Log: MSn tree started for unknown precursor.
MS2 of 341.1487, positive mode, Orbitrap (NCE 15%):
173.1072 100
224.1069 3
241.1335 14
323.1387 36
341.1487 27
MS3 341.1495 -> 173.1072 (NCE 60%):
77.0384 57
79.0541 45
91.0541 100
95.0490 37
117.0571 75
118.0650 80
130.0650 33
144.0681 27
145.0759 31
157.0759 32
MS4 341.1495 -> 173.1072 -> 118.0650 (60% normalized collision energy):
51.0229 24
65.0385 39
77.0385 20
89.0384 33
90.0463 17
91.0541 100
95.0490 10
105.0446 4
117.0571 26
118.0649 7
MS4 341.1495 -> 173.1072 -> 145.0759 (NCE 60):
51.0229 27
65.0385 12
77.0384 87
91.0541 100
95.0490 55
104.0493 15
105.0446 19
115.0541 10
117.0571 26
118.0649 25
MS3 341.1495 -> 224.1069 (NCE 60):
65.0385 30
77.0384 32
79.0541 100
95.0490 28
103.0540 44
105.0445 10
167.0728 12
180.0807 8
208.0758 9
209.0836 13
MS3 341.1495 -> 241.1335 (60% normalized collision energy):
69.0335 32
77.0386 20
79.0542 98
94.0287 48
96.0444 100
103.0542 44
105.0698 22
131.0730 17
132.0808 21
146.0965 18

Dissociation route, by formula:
C19H21N2O4+ -(C8H8O4)-> C11H13N2+ -(C3H5N)-> C8H8N+
C19H21N2O4+ -(C8H8O4)-> C11H13N2+ -(C2H4)-> C9H9N2+
C19H21N2O4+ -(C4H7NO3)-> C15H14NO+
C19H21N2O4+ -(C4H4O3)-> C15H17N2O+
Adduct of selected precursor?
[M+H]+
Based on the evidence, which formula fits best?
C19H20N2O4
Can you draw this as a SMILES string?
CCc1ccc(C2CC(c3ccco3)=NN2C(=O)CCC(=O)O)cc1
